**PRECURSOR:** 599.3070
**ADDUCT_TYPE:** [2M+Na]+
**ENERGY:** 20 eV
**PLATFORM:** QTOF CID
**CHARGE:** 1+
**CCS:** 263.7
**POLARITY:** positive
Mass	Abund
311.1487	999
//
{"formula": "C15H20N4O2", "precursor_ion": "C30H40N8NaO4+"}
